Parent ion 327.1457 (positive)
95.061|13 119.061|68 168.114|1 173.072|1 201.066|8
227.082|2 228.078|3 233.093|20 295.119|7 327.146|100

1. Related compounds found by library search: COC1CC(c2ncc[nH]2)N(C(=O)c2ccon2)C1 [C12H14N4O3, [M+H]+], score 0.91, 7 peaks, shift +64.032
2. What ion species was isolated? [M+H]+
3. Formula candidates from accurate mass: C17H18N4O3 (+1.6 ppm), C13H23FO8 (+2.2 ppm), C17H26O2S2 (+3.1 ppm), C15H23N2O4P (-3.4 ppm), C11H19N8O2P (+4.8 ppm); 46 CHNOPSFCl formulas within 10 ppm
4. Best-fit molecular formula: C17H18N4O3
5. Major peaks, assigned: 295.119 C16H15N4O2+, 233.093 C12H13N2O3+, 201.066 C11H9N2O2+, 119.061 C7H7N2+, 95.061 C5H7N2+
6. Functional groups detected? amide, methoxy, nitrile, benzene ring, pyrrolidine, imidazole
7. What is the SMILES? COC1CC(c2ncc[nH]2)N(C(=O)COc2ccccc2C#N)C1
8. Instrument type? Bruker timsTOF Pro 2
9. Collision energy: 20 eV
10. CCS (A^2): 172.2
